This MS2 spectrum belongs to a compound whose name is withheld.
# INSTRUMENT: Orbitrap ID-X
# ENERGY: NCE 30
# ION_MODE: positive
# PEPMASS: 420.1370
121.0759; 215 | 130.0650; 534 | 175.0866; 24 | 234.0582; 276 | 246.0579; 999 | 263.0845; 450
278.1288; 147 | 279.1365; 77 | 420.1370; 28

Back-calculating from [M+H]+, 420.1370 - 1.0073 yields a neutral mass of 419.1297 Da.
formula_candidates=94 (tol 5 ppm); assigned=C23H21N3O3S; error=-1.5 ppm; rdbe=15
Annotated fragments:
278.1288 C17H16N3O+, loss of C6H6O2S
263.0845 C13H15N2O2S+, loss of C10H7NO
246.0579 C13H12NO2S+, loss of C10H10N2O
234.0582 C12H12NO2S+, loss of C11H10N2O
130.0650 C9H8N+, loss of C14H14N2O3S; indolylmethyl (quinolinium)
121.0759 C7H9N2+, loss of C16H13NO3S
The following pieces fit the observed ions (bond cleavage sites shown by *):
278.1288 *C(CNC(=O)Cc1c[nH]c2ccccc12)c1cccnc1
263.0845 *NCC(c1cccnc1)S(=O)(=O)c1ccccc1
246.0579 *CC(c1cccnc1)S(=O)(=O)c1ccccc1
234.0582 *C(c1cccnc1)S(=O)(=O)c1ccccc1
The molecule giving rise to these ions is O=C(Cc1c[nH]c2ccccc12)NCC(c1cccnc1)S(=O)(=O)c1ccccc1 (C23H21N3O3S).
